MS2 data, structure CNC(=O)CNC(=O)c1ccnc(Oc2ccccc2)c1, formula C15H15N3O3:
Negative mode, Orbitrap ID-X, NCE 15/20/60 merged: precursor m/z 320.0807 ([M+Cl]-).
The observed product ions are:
> 41.9981 : 12
> 93.0341 : 19
> 113.0353 : 9
> 284.1041 : 100
> 320.0805 : 8
